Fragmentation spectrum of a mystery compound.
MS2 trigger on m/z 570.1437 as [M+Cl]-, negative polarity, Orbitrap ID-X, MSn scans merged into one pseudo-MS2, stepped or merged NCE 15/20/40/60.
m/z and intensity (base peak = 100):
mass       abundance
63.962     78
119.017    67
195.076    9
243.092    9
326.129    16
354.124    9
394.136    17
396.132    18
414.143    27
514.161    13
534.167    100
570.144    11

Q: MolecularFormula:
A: C23H29F4N3O5S
Q: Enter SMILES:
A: CCC(NC(=O)C(CS(=O)(=O)CC1CC1)NC(c1ccc(F)cc1)C(F)(F)F)C(=O)C(=O)NC1CC1
